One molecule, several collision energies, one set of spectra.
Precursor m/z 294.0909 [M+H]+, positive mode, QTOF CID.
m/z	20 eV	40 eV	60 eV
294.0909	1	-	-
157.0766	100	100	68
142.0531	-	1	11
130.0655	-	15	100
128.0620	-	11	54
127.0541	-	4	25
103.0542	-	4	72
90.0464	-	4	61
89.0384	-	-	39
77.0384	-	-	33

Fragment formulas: 157.0766 C10H9N2+; 90.0464 C7H6+; 89.0384 C7H5+; 77.0384 C6H5+
Predicted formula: C13H15N3O3S
Tentative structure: CC(C(N)=O)S(=O)(=O)Cc1ccc(-n2cccn2)cc1
